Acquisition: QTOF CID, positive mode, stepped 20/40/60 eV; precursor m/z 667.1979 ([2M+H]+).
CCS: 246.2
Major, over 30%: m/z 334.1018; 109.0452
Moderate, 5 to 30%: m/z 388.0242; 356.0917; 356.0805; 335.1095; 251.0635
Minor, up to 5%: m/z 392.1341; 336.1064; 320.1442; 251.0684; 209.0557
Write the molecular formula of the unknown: C16H16FN3O2S
Q: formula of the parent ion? C32H33F2N6O4S2+
What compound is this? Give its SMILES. CC(=O)Nc1nc(C(=O)N(Cc2ccc(F)cc2)C2CC2)cs1
